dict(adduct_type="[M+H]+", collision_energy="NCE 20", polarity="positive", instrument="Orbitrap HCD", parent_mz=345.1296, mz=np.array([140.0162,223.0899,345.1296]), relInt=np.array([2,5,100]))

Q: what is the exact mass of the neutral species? 344.1228. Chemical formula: C15H24N2O3S2. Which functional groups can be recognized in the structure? amide, sulfone, piperidine, thiazole. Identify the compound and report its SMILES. Cc1nc(C)c(C(=O)N2CCC(S(=O)(=O)CC(C)C)CC2)s1.
